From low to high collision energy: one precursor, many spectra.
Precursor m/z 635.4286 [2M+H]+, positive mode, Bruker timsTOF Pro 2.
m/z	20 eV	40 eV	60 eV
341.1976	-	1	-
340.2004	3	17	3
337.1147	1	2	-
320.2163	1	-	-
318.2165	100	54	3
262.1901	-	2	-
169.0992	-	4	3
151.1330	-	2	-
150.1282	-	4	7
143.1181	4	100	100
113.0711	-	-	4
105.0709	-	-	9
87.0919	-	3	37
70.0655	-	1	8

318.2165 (C18H28N3O2+) rules the low-energy spectrum, and 143.1181 (C7H15N2O+) rules the high-energy one.
Q: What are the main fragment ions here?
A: 318.2165 C18H28N3O2+, 143.1181 C7H15N2O+, 87.0919 C4H11N2+
Q: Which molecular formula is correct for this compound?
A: C18H27N3O2
Q: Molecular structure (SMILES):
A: CCC(=O)N1CCC(NC(=O)NCCCc2ccccc2C)C1
